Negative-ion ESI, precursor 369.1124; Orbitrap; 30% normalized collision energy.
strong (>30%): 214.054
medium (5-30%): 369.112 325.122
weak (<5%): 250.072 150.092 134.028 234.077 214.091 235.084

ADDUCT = [M-H]-
FORMULA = C16H22N2O6S
GROUPS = carboxylic acid; amide; sulfonamide; piperidine; pyrrolidine; furan
SMILES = Cc1oc(C(=O)N2CCCC(C(=O)O)C2)cc1S(=O)(=O)N1CCCC1
